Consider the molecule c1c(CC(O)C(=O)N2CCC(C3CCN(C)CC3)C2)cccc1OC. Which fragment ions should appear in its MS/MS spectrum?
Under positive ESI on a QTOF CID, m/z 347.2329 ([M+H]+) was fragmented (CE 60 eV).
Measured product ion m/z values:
INTENSE (> 30 %): 91.0545, 96.0807, 133.0650, 138.1280, 152.1438, 169.1702, 195.1491. MODERATE (5–30 %): 70.0650, 77.0385, 79.0544, 98.0962, 105.0698, 109.0640, 118.0412, 121.0647, 145.0885.
